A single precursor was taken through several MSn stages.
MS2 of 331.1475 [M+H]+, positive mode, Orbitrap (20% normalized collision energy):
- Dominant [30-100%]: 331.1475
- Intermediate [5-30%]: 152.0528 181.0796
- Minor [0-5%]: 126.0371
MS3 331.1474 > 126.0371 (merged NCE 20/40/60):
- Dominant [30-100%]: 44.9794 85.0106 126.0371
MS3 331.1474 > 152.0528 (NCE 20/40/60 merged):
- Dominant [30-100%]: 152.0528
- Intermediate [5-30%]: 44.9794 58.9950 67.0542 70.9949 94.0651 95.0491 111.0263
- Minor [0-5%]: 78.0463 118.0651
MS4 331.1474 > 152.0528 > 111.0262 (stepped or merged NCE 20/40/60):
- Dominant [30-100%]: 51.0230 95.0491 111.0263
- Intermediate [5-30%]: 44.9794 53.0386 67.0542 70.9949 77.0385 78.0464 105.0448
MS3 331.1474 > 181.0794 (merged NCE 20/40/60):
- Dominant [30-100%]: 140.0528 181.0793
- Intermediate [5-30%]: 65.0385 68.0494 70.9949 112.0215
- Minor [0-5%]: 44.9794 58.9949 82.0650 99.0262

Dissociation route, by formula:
C18H23N2O2S+ -(C12H15NO2)-> C6H8NS+
C18H23N2O2S+ -(C10H13NO2)-> C8H10NS+ -(C2H3N)-> C6H7S+
C18H23N2O2S+ -(C9H10O2)-> C9H13N2S+
FORMULA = C18H22N2O2S
SMILES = Cc1cccc(OCC(=O)N(C)C2CCCc3nc(C)sc32)c1
